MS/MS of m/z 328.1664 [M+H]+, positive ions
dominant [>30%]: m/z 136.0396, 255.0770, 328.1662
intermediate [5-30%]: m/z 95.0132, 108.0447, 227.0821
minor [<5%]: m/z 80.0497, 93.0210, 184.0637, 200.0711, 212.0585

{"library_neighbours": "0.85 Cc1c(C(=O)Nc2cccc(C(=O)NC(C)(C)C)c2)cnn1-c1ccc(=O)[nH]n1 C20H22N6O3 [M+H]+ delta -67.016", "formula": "C18H21N3O3", "precursor_ion": "C18H22N3O3+", "fragments": "255.0770 C14H11N2O3+, 136.0396 C7H6NO2+, 108.0447 C6H6NO+", "name": "N-[3-(diethylcarbamoyl)phenyl]-6-methoxypyridine-3-carboxamide", "smiles": "CCN(CC)C(=O)c1cccc(NC(=O)c2ccc(OC)nc2)c1", "instrument": "Bruker timsTOF Pro 2", "collision_energy": "20/40/60 eV combined", "ccs": "184.5"}
